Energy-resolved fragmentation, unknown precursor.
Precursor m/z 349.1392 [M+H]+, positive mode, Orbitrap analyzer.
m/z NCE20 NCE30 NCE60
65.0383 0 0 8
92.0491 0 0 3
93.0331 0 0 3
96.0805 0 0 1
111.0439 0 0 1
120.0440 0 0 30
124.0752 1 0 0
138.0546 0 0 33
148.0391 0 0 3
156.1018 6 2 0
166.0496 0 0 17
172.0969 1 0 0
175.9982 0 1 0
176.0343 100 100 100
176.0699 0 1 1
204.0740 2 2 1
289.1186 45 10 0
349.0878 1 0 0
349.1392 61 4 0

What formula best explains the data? C17H20N2O6. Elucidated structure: COC(=O)C(O)C1CCN(C(=O)c2cccc3c2oc(=O)n3C)CC1. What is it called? methyl 2-hydroxy-2-[1-(3-methyl-2-oxo-2,3-dihydro-1,3-benzoxazole-7-carbonyl)piperidin-4-yl]acetate.
